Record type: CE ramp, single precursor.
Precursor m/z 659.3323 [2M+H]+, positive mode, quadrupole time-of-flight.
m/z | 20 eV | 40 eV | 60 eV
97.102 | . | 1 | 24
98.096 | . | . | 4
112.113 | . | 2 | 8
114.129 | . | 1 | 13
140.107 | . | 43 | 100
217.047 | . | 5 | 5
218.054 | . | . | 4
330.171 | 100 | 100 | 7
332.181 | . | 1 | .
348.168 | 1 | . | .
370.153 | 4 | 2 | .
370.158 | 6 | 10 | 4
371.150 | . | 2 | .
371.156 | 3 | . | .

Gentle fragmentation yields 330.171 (C19H24NO4+) as the main ion, while stronger fragmentation makes 140.107 (C8H14NO+) the main ion.
Q: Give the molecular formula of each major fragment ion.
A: 330.171 C19H24NO4+; 140.107 C8H14NO+; 114.129 C7H16N+; 97.102 C7H13+
Q: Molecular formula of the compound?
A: C19H23NO4
Q: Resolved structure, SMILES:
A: COc1ccc2c(CC(=O)N3CC(C)CC(C)C3)cc(=O)oc2c1
